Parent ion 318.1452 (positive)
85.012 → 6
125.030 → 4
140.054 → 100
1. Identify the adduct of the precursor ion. [M+H]+
2. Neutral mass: 317.1373
3. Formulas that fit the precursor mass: C11H22F3N3O2S (-1.8 ppm), C14H21F2N3OS (+1.8 ppm), C10H25Cl2N5O2 (-1.9 ppm), C9H16FN9O3 (+6.0 ppm); 41 CHNOPSFCl formulas within 10 ppm
4. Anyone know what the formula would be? C14H21F2N3OS
5. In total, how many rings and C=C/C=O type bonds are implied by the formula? 5
6. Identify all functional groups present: urea, thiazole
7. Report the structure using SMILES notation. CCc1nc(C(C)NC(=O)NC2CCC(F)(F)CC2)cs1
8. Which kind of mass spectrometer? Bruker timsTOF Pro 2
9. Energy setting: 40 eV
10. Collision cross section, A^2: 177.2
